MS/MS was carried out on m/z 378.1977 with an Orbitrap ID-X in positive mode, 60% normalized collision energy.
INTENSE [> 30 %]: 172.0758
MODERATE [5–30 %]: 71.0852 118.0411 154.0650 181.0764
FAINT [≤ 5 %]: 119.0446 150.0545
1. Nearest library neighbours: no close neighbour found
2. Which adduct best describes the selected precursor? [M+H-2H2O]+
3. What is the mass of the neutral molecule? 413.2122
4. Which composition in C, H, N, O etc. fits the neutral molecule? C21H28BN3O5
5. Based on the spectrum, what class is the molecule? Organic acids and derivatives > Carboxylic acids and derivatives > Amino acids, peptides, and analogues
6. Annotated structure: N(C(=O)c1cccc(-c2ccccc2)n1)C(C(=O)NC(CC(C)C)B(O)O)C(C)O
7. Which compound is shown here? Delanzomib
